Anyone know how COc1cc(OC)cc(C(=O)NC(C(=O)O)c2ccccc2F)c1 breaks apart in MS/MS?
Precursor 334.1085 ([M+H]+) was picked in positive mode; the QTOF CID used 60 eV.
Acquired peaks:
Tall, > 30 %:
77.039,107.013,122.037
Medium, 5–30 %:
79.018,92.026,94.042,107.049,137.060
CCS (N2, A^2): 176.6
